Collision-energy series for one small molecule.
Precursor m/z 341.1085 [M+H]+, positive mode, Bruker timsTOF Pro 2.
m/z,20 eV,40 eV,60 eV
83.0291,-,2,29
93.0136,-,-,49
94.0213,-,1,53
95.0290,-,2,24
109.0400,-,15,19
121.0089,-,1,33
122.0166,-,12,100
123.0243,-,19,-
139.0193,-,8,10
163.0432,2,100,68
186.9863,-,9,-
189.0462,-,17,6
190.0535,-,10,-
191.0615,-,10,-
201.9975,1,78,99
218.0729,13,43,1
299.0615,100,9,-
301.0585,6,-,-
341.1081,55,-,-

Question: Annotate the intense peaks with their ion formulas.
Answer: 299.0615 C11H12FN4O3S+; 218.0729 C11H9FN3O+; 201.9975 C7H5FNO3S+; 189.0462 C10H6FN2O+; 123.0243 C7H4FO+; 121.0089 C7H2FO+; 109.0400 C5H5N2O+; 95.0290 C6H4F+
Question: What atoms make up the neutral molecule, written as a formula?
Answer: C14H17FN4O3S
Question: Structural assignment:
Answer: CC(C)NS(=O)(=O)c1ccc(F)c(C(=O)Nc2cnn(C)c2)c1
